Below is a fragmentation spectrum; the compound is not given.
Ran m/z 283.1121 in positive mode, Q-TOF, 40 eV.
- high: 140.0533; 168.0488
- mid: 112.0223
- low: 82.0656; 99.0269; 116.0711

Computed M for [M+H]+: 283.1121 - 1.0073 = 282.1048
formula_candidates=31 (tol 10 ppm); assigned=C13H18N2O3S; error=+3.6 ppm; rdbe=6
Peak-by-peak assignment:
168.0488 C8H10NOS+, loss of C5H9NO2
140.0533 C7H10NS+, loss of C6H9NO3
112.0223 C5H6NS+, loss of C8H13NO3
Explained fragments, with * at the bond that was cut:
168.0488 *C(=O)CCCc1csc(C)n1
140.0533 *CCCc1csc(C)n1
112.0223 *Cc1csc(C)n1
Compound: (2R)-1-[4-(2-methyl-1,3-thiazol-4-yl)butanoyl]pyrrolidine-2-carboxylic acid. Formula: C13H18N2O3S. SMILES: s1cc(CCCC(=O)N2CCCC2C(=O)O)nc1C.
